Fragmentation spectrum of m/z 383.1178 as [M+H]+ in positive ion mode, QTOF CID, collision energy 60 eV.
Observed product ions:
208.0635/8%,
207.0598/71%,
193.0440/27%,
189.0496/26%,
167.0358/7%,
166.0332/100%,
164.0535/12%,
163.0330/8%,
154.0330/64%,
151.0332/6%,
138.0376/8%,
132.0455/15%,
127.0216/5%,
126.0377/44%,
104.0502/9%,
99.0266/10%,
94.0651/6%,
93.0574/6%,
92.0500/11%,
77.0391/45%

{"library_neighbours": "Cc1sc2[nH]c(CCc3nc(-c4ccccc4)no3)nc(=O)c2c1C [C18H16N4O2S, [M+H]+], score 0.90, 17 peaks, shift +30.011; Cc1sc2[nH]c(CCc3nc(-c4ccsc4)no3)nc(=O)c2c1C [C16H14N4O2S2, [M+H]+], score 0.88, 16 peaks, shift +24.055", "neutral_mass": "382.1100", "candidate_formulas": "C17H12F2N8O (+0.8 ppm), C19H16ClFN6 (-1.0 ppm), C19H18N4O3S (+1.5 ppm), C15H24Cl2F4O2 (+4.1 ppm), C18H21Cl2FN4 (-5.8 ppm); 152 CHNOPSFCl formulas within 10 ppm", "formula": "C19H18N4O3S", "fragments": "207.0598 C10H11N2OS+, 193.0440 C9H9N2OS+, 77.0391 C6H5+", "groups": "benzene ring, thiophene, pyrimidine", "smiles": "Cc1sc2[nH]c(CCc3nc(COc4ccccc4)no3)nc(=O)c2c1C", "name": "5,6-dimethyl-2-{2-[3-(phenoxymethyl)-1,2,4-oxadiazol-5-yl]ethyl}-1H,4H-thieno[2,3-d]pyrimidin-4-one"}
